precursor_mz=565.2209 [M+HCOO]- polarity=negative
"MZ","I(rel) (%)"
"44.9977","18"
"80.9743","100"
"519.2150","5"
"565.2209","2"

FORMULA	C28H37ClO7
FRAGMENTS	519.2150 C28H36ClO7-, 44.9977 CHO2-
CLASS	Steroids and steroid derivatives / Pregnane steroids
NAME	Beclomethasone dipropionate
SMILES	CCC(=O)OCC(=O)C1(OC(=O)CC)C(C)CC2C3CCC4=CC(=O)C=CC4(C)C3(Cl)C(O)CC21C
INSTRUMENT	Orbitrap ID-X
COLLISION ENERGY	NCE 15%
